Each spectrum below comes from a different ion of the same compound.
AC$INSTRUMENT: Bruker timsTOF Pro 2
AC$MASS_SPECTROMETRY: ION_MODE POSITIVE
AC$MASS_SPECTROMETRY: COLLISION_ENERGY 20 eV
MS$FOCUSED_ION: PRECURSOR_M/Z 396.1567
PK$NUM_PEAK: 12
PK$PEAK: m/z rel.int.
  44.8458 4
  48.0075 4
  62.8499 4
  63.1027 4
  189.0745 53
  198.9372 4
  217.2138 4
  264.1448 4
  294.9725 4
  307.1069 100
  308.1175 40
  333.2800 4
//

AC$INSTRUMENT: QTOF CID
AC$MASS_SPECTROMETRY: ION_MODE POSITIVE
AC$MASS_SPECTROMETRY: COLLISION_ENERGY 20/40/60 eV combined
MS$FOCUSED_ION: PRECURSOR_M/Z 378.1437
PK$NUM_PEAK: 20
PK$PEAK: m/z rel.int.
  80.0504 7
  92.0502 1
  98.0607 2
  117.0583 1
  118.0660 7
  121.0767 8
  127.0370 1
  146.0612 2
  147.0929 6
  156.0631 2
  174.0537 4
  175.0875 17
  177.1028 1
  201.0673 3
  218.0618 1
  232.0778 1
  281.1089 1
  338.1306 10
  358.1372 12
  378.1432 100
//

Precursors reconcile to 395.1494 from 396.1567 as [M+H]+, 395.1470 from 378.1437 as [M+H-H2O]+.
{"formula": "C21H21N3O5", "fragments": "from the [M+H]+ precursor, 307.1069 C18H15N2O3+", "smiles": "COC(=O)CNC(=O)c1ccc(NC(=O)c2ccc3c(c2)CCN3C(C)=O)cc1"}
